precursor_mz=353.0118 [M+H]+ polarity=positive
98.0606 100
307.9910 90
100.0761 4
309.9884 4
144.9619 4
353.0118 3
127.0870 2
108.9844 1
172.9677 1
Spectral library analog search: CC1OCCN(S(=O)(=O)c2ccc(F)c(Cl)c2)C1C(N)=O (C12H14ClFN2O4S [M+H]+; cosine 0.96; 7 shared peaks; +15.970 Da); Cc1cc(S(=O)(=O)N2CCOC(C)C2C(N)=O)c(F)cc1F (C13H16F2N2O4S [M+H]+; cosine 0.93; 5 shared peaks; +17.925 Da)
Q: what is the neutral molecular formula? C12H14Cl2N2O4S
Can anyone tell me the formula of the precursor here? C12H15Cl2N2O4S+
Key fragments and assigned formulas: 307.9910 C11H12Cl2NO3S+; 100.0761 C5H10NO+; 98.0606 C5H8NO+
Substructure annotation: amide, sulfonamide, benzene ring, morpholine, aryl chloride
SMILES: CC1OCCN(S(=O)(=O)c2cccc(Cl)c2Cl)C1C(N)=O
MS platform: Bruker timsTOF Pro 2
CE: stepped 20/40/60 eV
Collision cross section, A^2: 166.5
